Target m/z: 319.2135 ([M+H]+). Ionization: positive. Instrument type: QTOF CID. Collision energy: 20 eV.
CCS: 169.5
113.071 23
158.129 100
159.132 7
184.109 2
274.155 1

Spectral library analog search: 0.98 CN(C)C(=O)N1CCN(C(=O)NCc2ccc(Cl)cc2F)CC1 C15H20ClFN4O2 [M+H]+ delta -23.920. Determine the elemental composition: C17H26N4O2. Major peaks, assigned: 158.129 C7H16N3O+, 113.071 C5H9N2O+. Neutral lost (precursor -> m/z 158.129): C10H11NO. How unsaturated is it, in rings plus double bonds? 7. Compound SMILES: Cc1cccc(CCNC(=O)N2CCN(C(=O)N(C)C)CC2)c1.
